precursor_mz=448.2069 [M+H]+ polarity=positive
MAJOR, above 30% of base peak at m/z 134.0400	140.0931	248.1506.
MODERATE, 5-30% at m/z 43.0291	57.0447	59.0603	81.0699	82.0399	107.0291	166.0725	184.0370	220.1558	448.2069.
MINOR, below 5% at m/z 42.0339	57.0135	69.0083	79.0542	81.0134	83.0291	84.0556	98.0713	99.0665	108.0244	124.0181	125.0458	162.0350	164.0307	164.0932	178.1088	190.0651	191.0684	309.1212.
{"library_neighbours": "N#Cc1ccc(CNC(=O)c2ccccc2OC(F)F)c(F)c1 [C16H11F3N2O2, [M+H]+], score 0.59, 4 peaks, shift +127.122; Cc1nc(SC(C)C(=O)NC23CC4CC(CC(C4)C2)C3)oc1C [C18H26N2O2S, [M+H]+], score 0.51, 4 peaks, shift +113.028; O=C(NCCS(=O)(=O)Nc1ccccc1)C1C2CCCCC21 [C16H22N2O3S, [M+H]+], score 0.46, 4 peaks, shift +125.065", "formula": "C21H24F3N7O", "smiles": "CNc1nc(C)nc(NC2CCCC(C(=O)NCc3ccc(C#N)cc3C(F)(F)F)C2)n1", "instrument": "Orbitrap ID-X, MSn scans merged into one pseudo-MS2", "collision_energy": "merged NCE 20/40/45/60"}
